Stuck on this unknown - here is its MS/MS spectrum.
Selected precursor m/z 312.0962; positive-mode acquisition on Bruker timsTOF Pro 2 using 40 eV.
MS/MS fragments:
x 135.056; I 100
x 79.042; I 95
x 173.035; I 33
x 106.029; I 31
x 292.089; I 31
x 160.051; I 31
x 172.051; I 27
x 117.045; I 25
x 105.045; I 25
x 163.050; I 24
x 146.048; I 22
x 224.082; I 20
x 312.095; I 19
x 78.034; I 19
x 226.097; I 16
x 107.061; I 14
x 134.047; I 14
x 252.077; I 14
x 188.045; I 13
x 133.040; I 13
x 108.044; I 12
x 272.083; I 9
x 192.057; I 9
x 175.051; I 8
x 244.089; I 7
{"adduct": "[M+H]+", "formula": "C14H12F3N3O2", "smiles": "O=C(NC1(CC(F)(F)F)CC1)c1coc(-c2cccnc2)n1"}
